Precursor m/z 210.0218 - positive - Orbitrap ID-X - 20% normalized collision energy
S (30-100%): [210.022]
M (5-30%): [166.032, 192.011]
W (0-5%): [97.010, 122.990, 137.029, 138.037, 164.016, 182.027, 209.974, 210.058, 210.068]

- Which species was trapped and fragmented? [M+H]+
- Give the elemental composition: C9H7NO3S
- DBE: 7
- Suggested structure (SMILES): Cc1nc(-c2cc(C(=O)O)co2)cs1
